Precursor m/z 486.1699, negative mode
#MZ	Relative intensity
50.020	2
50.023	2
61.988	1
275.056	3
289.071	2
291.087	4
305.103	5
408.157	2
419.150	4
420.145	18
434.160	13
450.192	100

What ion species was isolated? [M+Cl]-. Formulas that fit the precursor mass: C27H25N5O2 (-0.7 ppm), C17H31FN5O6P (+2.0 ppm), C21H36Cl2FN3S (+3.1 ppm), C15H28F2N9O3P (-3.5 ppm), C26H30ClN3O2 (-4.8 ppm); 77 CHNOPSFCl formulas within 5 ppm. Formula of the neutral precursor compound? C27H25N5O2. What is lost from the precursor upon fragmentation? ClH (hydrogen chloride) to 450.192. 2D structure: COc1ccc2c(Nc3cc(NC(=O)c4cccc(C(C)(C)C#N)c4)ccc3C)ncnc2c1. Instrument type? Orbitrap ID-X. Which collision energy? NCE 15/20/60 merged.
